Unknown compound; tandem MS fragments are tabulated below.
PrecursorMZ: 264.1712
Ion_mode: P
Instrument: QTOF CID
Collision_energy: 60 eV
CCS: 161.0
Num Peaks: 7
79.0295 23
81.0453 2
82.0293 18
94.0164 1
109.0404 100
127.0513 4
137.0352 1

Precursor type [M+H]+; M(neutral) = 264.1712 - 1.0073 = 263.1639 Da.
Even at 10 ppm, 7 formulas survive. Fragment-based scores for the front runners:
C14H21N3O2 +2.1 ppm, 100%
C12H26NO3P -4.2 ppm, 88%
C13H26ClNO2 -4.9 ppm, 84%
Consensus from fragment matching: C14H21N3O2 (+2.1 ppm error, RDBE 6).
Reading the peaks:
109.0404 C5H5N2O+, loss of C9H17NO
79.0295 C4H3N2+, loss of C10H19NO2
Fragment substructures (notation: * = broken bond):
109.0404 *c1cncc(OC)n1
79.0295 *c1cncc(*)n1
Taken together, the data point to COc1cncc(C(=O)N2CC(C)(C)C2C(C)C)n1 (C14H21N3O2).
